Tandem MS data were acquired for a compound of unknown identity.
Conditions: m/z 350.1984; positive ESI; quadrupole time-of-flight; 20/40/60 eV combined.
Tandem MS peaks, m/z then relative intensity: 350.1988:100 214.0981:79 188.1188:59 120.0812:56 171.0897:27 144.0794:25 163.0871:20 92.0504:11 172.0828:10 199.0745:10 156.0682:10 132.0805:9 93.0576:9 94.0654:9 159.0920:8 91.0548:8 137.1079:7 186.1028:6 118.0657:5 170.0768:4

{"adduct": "[M+H]+", "formula": "C20H23N5O", "smiles": "Cc1cccc(-n2ncc(NC(=O)NC(C)Cc3cccnc3)c2C)c1"}
